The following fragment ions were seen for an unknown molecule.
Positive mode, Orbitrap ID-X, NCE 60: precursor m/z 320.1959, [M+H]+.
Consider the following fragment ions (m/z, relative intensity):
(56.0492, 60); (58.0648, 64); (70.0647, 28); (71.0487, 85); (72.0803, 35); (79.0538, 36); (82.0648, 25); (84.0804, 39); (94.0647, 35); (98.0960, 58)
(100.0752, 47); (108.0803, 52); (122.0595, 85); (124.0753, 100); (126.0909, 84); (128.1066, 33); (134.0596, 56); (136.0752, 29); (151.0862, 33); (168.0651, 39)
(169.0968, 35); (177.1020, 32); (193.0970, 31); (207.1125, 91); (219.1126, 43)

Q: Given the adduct [M+H]+, what is the neutral mass? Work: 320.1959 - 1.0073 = 319.1886 Da.
Against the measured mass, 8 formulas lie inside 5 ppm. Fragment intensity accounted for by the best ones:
C11H26N7O2P +0.2 ppm, 80%
C12H26ClN7O -0.4 ppm, 75%
C10H22FN9O2 +1.8 ppm, 87%
C17H25N3O3 -3.0 ppm, 100%
C17H25N3O3 explains the most fragment signal, so it is taken as the formula (-3.0 ppm, 7 rings plus double bonds).
Explaining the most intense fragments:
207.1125 C11H15N2O2+, loss of C6H11NO
126.0909 C7H12NO+, loss of C10H14N2O2
124.0753 C7H10NO+, loss of C10H16N2O2
122.0595 C7H8NO+, loss of C10H18N2O2
71.0487 C4H7O+, loss of C13H19N3O2
58.0648 C3H8N+, loss of C14H18N2O3
56.0492 C3H6N+, loss of C14H20N2O3
Here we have 3-[4-(oxolan-3-yl)-1,4-diazepane-1-carbonyl]-4,5,6,7-tetrahydro-1,2-benzoxazole, C17H25N3O3, whose SMILES is O=C(c1noc2c1CCCC2)N1CCCN(C2CCOC2)CC1.
